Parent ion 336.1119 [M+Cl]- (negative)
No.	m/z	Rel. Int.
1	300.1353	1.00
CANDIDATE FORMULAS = C16H19N3O3 (-0.5 ppm), C11H22F3N3OS (-3.6 ppm), C9H16FN9O2 (+4.6 ppm); 15 CHNOPSFCl formulas within 5 ppm
FORMULA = C16H19N3O3
SMILES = CC1(C)CC(NC(=O)c2cc(-c3ccccc3O)n[nH]2)CO1
INSTRUMENT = Orbitrap ID-X
COLLISION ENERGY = 20% (normalized)
